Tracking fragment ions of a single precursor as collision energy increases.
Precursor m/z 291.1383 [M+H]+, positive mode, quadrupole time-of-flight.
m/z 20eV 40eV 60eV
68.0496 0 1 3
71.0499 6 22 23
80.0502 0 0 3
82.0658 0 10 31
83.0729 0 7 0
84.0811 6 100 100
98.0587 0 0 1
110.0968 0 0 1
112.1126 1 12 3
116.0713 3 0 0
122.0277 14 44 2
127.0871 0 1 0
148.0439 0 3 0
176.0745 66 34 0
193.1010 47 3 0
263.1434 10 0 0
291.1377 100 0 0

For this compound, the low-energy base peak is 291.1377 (C12H23N2O4S+) and the high-energy base peak is 84.0811 (C5H10N+).
1. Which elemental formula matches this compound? C12H22N2O4S
2. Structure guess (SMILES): C1CC(NC(=O)C2CCCO2)CCN1S(=O)(=O)CC
